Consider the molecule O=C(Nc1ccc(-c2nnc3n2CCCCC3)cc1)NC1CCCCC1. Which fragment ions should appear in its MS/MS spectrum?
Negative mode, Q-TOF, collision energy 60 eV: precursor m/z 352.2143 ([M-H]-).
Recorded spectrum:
117.0462 100 C7H5N2-
118.0667 9
131.0482 5
131.0748 2
156.0679 3 C10H8N2-
199.1214 2
227.1311 11 C13H15N4-
Collision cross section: 205.9
